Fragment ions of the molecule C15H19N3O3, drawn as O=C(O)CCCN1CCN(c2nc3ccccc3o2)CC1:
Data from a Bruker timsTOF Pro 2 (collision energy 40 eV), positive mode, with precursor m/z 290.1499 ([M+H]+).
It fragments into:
#mass/charge, Abundance, assignment
87.0448, 24, C4H7O2+
112.0764, 31, C6H10NO+
120.0450, 9, C7H6NO+
134.0608, 14, C8H8NO+
135.0567, 8, C7H7N2O+
161.0717, 100, C9H9N2O+
187.0873, 13, C11H11N2O+
204.1137, 12, C11H14N3O+
Ion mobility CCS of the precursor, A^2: 170.9
